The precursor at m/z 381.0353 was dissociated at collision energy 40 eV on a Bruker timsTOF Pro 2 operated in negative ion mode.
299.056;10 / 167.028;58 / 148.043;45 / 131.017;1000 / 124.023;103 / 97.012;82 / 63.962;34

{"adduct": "[M+HCOO]-", "formula": "C12H17ClN2O3S2", "fragments": "167.028 C7H7N2OS-, 148.043 C5H10NO2S-, 131.017 C5H7O2S-, 124.023 C6H6NS-, 97.012 C5H5S-, 63.962 O2S-", "smiles": "O=C(NCCc1ccc(Cl)s1)NC1CCCS(=O)(=O)C1"}
